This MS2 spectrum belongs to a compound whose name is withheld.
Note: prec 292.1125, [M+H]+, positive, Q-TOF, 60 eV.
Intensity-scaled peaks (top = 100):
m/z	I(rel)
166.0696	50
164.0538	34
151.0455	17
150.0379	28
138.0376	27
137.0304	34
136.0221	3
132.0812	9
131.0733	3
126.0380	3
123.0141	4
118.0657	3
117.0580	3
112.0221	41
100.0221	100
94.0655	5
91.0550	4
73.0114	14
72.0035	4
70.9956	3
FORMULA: C14H17N3O2S
GROUPS: amide, thiazole
SMILES: C1CCCC1(NC(=O)c1cc(C)no1)c1nc(C)cs1
